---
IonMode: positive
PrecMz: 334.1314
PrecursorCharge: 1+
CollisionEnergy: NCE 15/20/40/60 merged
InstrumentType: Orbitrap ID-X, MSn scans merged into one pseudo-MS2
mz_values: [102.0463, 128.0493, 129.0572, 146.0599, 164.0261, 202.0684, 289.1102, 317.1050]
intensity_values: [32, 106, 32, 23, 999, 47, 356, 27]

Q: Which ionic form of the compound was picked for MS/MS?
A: [M+H]+
Q: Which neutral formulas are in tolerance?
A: C17H20ClN3O2 (-0.8 ppm), C12H21Cl2N7 (+1.7 ppm), C13H18F3N5S (+1.9 ppm), C14H21ClFN3O3 (-4.3 ppm), C18H15N5O2 (+4.6 ppm); 25 CHNOPSFCl formulas within 5 ppm
Q: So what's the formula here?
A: C17H20ClN3O2
Q: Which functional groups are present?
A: amide; benzene ring; indole; aryl chloride
Q: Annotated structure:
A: C1CCCCC1(NC(=O)Cn1ccc2ccc(Cl)cc21)C(N)=O
